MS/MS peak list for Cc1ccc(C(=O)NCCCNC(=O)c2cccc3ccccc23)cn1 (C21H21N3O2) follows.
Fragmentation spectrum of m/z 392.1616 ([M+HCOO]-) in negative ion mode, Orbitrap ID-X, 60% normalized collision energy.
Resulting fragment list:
dominant (>30%)	41.998	44.998
intermediate (5-30%)	92.050	135.056	170.060
